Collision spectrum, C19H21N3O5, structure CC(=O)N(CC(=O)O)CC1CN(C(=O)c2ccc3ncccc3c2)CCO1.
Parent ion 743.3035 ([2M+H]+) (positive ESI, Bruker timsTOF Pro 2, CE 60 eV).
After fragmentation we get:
{98.060, 5} "C5H8NO+",{114.057, 3} "C5H8NO2+",{156.045, 100} "C10H6NO+",{171.115, 19} "C8H15N2O2+",
{174.054, 4},{199.109, 9} "C9H15N2O3+",{200.071, 2} "C12H10NO2+",{217.098, 3} "C12H13N2O2+",
{241.098, 14} "C14H13N2O2+",{255.115, 10} "C15H15N2O2+",{284.140, 20} "C16H18N3O2+",{330.146, 80} "C17H20N3O4+"
CCS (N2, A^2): 253.3
